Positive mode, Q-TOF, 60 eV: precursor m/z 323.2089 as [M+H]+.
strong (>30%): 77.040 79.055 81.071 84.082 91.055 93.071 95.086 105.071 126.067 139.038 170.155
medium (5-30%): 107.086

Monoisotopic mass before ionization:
322.2005
Elemental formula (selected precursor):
C16H27N4O3+
Determine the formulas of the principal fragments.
93.071 C7H9+; 91.055 C7H7+; 81.071 C6H9+; 79.055 C6H7+; 77.040 C6H5+
Determine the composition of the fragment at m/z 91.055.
C7H7+
From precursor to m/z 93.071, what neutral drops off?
C9H18N4O3
Diagnostic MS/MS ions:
84.082 = tetrahydropyridinium (piperidine type)
Formula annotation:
C16H26N4O3
Determine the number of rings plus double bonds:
6
What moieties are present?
methoxy, urea, piperidine, pyrazole
Inferred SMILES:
COc1nn(C)cc1NC(=O)N1CCCC(C2CCOCC2)C1
